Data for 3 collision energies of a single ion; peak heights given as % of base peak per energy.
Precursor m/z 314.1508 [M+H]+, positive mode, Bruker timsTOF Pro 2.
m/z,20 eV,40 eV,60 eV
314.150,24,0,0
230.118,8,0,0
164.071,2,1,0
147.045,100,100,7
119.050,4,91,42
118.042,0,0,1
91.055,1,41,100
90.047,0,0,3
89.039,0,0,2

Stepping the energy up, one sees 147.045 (C9H7O2+) lose its lead to 91.055 (C7H7+).
{"fragments": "147.045 C9H7O2+, 119.050 C8H7O+, 91.055 C7H7+", "formula": "C17H19N3O3", "smiles": "O=C(NC1CCCC1Oc1cn[nH]c1)c1ccc2c(c1)COC2", "name": "N-[(1S,2R)-2-(1H-pyrazol-4-yloxy)cyclopentyl]-1,3-dihydro-2-benzofuran-5-carboxamide"}
